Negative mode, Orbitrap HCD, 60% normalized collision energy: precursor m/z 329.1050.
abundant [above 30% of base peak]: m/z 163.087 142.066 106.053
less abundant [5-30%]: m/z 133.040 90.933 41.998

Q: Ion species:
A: [M-H]-
Q: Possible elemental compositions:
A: C19H14N4O2 (+1.8 ppm), C11H24ClN2O5P (+3.5 ppm), C16H18ClF3N2 (+3.7 ppm), C18H19ClN2O2 (-3.7 ppm); 35 CHNOPSFCl formulas within 5 ppm
Q: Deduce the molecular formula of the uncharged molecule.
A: C18H19ClN2O2
Q: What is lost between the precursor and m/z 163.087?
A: C9H7ClO
Q: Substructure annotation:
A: amide; benzene ring; aryl chloride
Q: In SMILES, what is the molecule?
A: CCC(=O)Nc1ccc(NC(=O)CCc2ccccc2Cl)cc1
